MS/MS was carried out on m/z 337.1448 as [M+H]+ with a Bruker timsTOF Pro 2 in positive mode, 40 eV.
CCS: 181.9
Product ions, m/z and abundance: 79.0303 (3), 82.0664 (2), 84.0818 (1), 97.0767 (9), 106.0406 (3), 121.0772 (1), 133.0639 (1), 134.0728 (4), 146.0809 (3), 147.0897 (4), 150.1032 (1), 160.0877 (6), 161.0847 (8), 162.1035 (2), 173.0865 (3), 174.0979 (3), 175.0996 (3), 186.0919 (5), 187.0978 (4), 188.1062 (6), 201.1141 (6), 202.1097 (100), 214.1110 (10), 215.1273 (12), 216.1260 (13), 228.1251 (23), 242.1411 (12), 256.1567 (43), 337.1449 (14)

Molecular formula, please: C14H20N6O2S
Translate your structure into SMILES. Cc1cc(C)n(-c2ccc(N3CCC(S(N)(=O)=O)CC3)nn2)n1
So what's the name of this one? 1-[6-(3,5-dimethyl-1H-pyrazol-1-yl)pyridazin-3-yl]piperidine-4-sulfonamide
